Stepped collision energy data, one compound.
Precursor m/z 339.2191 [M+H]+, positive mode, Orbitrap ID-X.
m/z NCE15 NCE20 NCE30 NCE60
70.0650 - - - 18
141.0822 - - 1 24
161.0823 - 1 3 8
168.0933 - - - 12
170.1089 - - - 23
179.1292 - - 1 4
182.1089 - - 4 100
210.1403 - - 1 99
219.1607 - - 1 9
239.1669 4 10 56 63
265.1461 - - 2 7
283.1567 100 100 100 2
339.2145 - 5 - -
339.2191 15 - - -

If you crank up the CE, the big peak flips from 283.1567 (C13H20FN4O2+) to 182.1089 (C9H13FN3+).
FRAGMENTS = 283.1567 C13H20FN4O2+, 239.1669 C12H20FN4+, 210.1403 C11H17FN3+, 182.1089 C9H13FN3+, 170.1089 C8H13FN3+, 168.0933 C8H11FN3+, 141.0822 C7H10FN2+, 70.0650 C4H8N+
FORMULA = C17H27FN4O2
SMILES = CC(C)c1ncnc(N(C)CC2CN(C(=O)OC(C)(C)C)C2)c1F
